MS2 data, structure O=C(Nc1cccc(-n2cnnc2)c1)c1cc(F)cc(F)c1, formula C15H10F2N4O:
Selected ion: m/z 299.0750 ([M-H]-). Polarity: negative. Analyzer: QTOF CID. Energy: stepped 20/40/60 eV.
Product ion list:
73.009:96[C6H-] 93.015:324[C6H2F-] 113.021:203[C6H3F2-] 115.031:41 158.036:365 185.047:73[C9H5N4O-] 229.058:21 299.075:999[C15H9F2N4O-]
Collision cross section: 167.2
